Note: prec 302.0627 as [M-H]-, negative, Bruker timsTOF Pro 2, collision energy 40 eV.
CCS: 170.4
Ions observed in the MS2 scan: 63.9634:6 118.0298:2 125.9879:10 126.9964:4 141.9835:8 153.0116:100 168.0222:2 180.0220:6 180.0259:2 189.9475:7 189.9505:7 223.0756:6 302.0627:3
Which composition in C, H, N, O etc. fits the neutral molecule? C13H18ClNO3S. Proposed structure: COc1cc(S(=O)(=O)NC2CCCCC2)ccc1Cl.
